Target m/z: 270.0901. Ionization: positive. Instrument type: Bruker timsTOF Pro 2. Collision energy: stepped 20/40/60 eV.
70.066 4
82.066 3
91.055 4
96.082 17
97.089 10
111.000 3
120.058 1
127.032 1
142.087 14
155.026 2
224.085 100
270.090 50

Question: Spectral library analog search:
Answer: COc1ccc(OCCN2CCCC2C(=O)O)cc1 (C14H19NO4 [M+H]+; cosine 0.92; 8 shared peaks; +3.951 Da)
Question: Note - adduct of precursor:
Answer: [M+H]+
Question: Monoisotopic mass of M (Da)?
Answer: 269.0819
Question: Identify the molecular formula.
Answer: C13H16ClNO3
Question: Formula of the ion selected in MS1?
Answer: C13H17ClNO3+
Question: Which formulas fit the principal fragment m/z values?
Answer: 224.085 C12H15ClNO+; 142.087 C7H12NO2+; 96.082 C6H10N+
Question: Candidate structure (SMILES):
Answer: c1(OCCN2CCCC2C(=O)O)ccc(Cl)cc1
